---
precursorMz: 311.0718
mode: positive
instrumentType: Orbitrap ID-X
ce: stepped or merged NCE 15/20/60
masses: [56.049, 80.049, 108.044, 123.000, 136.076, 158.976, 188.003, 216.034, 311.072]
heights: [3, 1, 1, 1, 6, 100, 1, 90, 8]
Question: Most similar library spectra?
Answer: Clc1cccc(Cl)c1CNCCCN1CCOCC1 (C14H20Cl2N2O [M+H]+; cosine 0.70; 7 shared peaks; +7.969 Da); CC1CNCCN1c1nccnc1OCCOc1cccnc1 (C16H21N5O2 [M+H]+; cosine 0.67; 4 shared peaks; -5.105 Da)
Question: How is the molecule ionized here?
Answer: [M+H]+
Question: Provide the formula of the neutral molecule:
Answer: C15H16Cl2N2O
Question: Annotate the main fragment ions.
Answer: 216.034 C10H12Cl2N+, 158.976 C7H5Cl2+, 136.076 C8H10NO+
Question: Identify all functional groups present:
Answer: secondary amine; benzene ring; pyridine; aryl chloride
Question: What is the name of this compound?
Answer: N-(2,3-dichlorobenzyl)-3-(pyridin-2-yloxy)propan-1-amine
Question: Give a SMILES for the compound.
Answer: Clc1cccc(CNCCCOc2ccccn2)c1Cl
